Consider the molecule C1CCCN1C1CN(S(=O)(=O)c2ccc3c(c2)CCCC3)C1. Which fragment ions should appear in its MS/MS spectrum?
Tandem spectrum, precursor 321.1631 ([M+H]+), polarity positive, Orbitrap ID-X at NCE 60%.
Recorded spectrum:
	84.0807: 47% <C5H10N+>
	91.0542: 50% <C7H7+>
	98.0964: 34% <C6H12N+>
	110.0964: 69% <C7H12N+>
	129.0699: 14% <C10H9+>
	131.0856: 21% <C10H11+>
	149.0961: 40%
	159.0916: 100%
